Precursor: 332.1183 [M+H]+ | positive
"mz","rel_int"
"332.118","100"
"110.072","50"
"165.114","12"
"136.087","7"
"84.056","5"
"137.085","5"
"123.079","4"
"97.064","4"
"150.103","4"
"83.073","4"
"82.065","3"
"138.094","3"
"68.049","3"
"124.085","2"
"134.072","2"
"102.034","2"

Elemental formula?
C15H17N5O2S
What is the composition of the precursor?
C15H18N5O2S+
If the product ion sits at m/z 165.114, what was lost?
C7H5NO2S
Count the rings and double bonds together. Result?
10
Please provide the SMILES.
C(#N)c1ccccc1S(=O)(=O)N1CCCC(c2n[nH]c(C)n2)C1
Instrument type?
Bruker timsTOF Pro 2
Energy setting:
stepped 20/40/60 eV
Collision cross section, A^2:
170.3
